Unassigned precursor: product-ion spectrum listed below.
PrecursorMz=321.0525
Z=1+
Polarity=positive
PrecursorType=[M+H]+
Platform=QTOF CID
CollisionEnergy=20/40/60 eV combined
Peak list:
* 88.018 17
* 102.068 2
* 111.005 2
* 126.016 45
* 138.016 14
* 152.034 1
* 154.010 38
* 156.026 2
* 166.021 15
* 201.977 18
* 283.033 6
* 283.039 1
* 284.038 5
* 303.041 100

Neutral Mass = 320.0442
Precursor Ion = C12H12F3N2O3S+
Fragments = 303.041 C12H10F3N2O2S+, 201.977 C7H2F2NO2S+
Neutral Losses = H2O (water) to 303.041
Formula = C12H11F3N2O3S
Rdbe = 7
Groups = alcohol; nitrile; sulfonamide; benzene ring; pyrrolidine; aryl fluoride
Smiles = N#Cc1cc(F)c(S(=O)(=O)N2CC(F)CC2CO)c(F)c1
Name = 3,5-difluoro-4-{[(2S,4S)-4-fluoro-2-(hydroxymethyl)pyrrolidin-1-yl]sulfonyl}benzonitrile
